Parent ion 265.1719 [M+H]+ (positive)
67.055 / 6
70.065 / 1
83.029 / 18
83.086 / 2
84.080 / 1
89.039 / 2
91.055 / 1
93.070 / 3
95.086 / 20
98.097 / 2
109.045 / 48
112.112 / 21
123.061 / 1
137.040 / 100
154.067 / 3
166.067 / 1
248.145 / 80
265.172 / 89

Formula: C15H21FN2O
Fragments: 248.145 C15H19FNO+; 137.040 C8H6FO+; 112.112 C7H14N+; 109.045 C7H6F+; 95.086 C7H11+
Rdbe: 6
Smiles: Cc1ccc(F)c(C(=O)N2CCCC(C)C2CN)c1
Instrument: Bruker timsTOF Pro 2
Collision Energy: 20/40/60 eV combined
Ccs: 164.5
